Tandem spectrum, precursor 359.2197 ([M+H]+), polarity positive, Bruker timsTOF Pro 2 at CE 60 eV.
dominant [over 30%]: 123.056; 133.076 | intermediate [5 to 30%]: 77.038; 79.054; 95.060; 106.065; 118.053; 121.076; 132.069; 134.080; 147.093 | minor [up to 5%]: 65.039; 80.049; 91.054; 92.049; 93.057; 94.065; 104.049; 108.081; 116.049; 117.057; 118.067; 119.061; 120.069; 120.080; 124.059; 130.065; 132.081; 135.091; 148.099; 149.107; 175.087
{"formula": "C18H26N6O2", "groups": "amide, lactam, pyrazole", "smiles": "CCN1C(=O)CCC(CNC(=O)c2cc(C)n(C)n2)C1c1cnn(C)c1"}
